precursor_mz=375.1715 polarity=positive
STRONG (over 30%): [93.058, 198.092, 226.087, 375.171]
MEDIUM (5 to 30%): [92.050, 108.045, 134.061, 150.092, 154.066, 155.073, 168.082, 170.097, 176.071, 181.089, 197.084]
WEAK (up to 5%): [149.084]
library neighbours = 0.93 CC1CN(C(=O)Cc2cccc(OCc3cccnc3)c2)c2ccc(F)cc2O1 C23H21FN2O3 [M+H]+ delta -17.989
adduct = [M+H]+
formula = C23H22N2O3
fragments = 226.087 C14H12NO2+, 198.092 C13H12NO+, 93.058 C6H7N+
smiles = CC1COc2ccccc2N1C(=O)Cc1cccc(OCc2cccnc2)c1
instrument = Bruker timsTOF Pro 2
collision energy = stepped 20/40/60 eV
ccs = 179.1
